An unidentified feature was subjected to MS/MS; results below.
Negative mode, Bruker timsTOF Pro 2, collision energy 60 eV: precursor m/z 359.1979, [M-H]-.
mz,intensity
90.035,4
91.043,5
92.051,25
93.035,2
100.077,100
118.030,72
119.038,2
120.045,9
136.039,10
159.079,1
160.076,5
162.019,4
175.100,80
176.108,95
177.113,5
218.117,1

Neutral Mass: 360.2049
Fragments: 176.108 C11H14NO-, 175.100 C11H13NO-, 100.077 C5H10NO-
Formula: C20H28N2O4
Rdbe: 8
Groups: ester; amide; lactam; benzene ring
Smiles: CC(C)(C)C(=O)Nc1cccc(C(=O)OCCN2CCCCCC2=O)c1
